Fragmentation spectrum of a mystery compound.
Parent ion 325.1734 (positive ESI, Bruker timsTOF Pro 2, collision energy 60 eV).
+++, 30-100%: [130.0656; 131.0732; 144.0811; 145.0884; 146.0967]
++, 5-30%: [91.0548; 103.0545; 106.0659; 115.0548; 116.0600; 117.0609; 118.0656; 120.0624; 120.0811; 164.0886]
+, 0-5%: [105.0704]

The [M+H]+ assignment implies a neutral mass of 325.1734 - 1.0073 = 324.1661 Da.
Against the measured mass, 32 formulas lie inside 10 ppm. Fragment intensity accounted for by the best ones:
C12H20N8O3 +0.9 ppm, 95%
C17H25FN2OS -3.2 ppm, 95%
C17H22F2N2O2 +3.7 ppm, 95%
The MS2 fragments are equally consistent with C17H22F2N2O2 and with C12H20N8O3; C17H22F2N2O2 is the formula (+3.7 ppm, RDBE 7).
Fragments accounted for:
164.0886 C7H12F2NO+, loss of C10H11NO
146.0967 C10H12N+, loss of C7H11F2NO2
145.0884 C10H11N+, loss of C7H12F2NO2
144.0811 C10H10N+, loss of C7H13F2NO2
131.0732 C9H9N+, loss of C8H14F2NO2
130.0656 C9H8N+, loss of C8H15F2NO2
120.0624 C5H8F2N+, loss of C12H15NO2
118.0656 C8H8N+, loss of C9H15F2NO2
115.0548 C9H7+, loss of C8H16F2N2O2
Here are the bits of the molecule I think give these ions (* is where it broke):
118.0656 *c1ccc(N(C)C)cc1
115.0548 *c1ccc(C2(*)CC2)cc1
The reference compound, CN(C)c1ccc(C2(C(=O)N3CCOCC(F)(F)C3)CC2)cc1, has the formula C17H22F2N2O2.
